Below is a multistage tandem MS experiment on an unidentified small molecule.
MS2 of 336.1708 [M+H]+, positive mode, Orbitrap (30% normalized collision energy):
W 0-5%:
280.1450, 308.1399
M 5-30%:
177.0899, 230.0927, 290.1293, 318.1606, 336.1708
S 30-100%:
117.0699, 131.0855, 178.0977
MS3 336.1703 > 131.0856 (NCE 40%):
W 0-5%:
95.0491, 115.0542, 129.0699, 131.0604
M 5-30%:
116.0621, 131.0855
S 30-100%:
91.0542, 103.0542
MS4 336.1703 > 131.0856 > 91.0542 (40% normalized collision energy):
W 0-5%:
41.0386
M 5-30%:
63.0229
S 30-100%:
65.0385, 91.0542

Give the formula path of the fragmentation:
C20H22N3O2+ -(C10H11N3O2)-> C10H11+ -(C3H4)-> C7H7+
1. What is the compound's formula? C20H21N3O2
2. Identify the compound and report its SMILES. O=C1NCCN1c1cccc(NC(=O)C2(c3ccccc3)CCC2)c1
